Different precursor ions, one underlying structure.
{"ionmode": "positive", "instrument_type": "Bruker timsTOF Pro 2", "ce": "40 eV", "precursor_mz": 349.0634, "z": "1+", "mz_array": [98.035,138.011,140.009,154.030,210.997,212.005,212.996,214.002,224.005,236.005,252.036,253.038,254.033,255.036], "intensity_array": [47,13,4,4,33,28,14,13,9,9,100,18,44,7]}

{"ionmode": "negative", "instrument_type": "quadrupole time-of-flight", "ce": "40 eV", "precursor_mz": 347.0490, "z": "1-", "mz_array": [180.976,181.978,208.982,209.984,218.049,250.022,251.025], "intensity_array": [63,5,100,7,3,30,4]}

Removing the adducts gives 348.0561 from 349.0634 as [M+H]+, 348.0563 from 347.0490 as [M-H]-.
- Which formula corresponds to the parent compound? C14H13ClN6OS
- Assign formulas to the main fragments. from the [M+H]+ precursor, 252.036 C11H11ClN3S+, 236.005 C10H7ClN3S+, 224.005 C9H7ClN3S+, 212.005 C8H7ClN3S+, 98.035 C3H4N3O+
- What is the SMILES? C=CCn1c(SCc2nc(=O)[nH][nH]2)nnc1-c1cccc(Cl)c1
